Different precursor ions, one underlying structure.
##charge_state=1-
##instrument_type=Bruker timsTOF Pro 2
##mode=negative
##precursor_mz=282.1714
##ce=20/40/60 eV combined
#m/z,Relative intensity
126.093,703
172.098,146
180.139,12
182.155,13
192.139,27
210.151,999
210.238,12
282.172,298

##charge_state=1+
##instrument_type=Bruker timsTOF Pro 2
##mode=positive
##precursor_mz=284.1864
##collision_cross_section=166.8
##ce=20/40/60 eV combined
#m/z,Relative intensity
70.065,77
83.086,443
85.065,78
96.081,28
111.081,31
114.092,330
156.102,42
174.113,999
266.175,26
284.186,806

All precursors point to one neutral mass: 283.1787 from 282.1714 as [M-H]-; 283.1791 from 284.1864 as [M+H]+.
{"formula": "C15H25NO4", "fragments": "from the [M+H]+ precursor, 174.113 C8H16NO3+, 114.092 C6H12NO+, 85.065 C5H9O+, 83.086 C6H11+, 70.065 C4H8N+", "smiles": "O=C(O)CCN(CC1CCCO1)C(=O)C1CCCCC1"}
